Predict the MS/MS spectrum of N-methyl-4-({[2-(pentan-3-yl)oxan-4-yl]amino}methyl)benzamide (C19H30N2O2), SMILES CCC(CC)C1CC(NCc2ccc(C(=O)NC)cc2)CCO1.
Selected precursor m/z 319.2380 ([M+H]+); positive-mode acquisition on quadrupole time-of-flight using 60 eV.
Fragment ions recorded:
77.038:51[C6H5+] 78.046:24[C6H6+] 79.054:23[C6H7+] 89.038:40[C7H5+] 90.047:108[C7H6+] 91.054:77[C7H7+] 105.058:23[C7H7N+] 107.049:74[C7H7O+] 118.042:73[C8H6O+] 119.073:42[C8H9N+] 120.081:999[C8H10N+] 148.075:34[C9H10NO+]
CCS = 190.6
